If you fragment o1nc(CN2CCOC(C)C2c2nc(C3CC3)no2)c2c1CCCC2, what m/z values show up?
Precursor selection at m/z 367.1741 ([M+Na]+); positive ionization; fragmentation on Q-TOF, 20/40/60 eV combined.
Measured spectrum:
Tall [30-100%] at m/z 95.061, 112.076, 222.124, 367.175.
Medium [5-30%] at m/z 155.082.
Short [0-5%] at m/z 123.082, 235.144, 244.106.
CCS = 188.6
